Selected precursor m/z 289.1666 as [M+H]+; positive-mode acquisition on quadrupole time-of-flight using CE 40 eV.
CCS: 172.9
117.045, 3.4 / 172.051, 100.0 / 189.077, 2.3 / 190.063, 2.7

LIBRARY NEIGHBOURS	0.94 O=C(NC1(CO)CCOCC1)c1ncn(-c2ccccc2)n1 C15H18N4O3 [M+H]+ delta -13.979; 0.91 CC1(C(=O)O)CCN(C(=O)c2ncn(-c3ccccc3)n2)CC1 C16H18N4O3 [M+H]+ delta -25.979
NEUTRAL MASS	288.1586
CANDIDATE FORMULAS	C15H20N4O2 (+2.4 ppm), C10H20F4N4O (+6.9 ppm), C12H24N4O2S (-9.3 ppm); 15 CHNOPSFCl formulas within 10 ppm
FORMULA	C15H20N4O2
FRAGMENTS	172.051 C9H6N3O+
SMILES	CCCC(C)(CO)NC(=O)c1ncn(-c2ccccc2)n1
